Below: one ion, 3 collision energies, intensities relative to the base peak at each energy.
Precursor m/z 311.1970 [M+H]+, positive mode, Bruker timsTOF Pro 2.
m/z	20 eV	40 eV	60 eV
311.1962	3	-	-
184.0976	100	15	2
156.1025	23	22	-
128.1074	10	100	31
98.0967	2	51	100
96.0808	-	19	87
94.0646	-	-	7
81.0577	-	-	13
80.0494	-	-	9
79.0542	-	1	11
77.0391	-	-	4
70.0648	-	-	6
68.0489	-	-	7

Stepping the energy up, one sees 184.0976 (C9H14NO3+) lose its lead to 98.0967 (C6H12N+).
Formula	C16H26N2O4
Smiles	C1CCC(OC)C(=O)N(CC(=O)N2CC3(CCCOC3)C2)C1
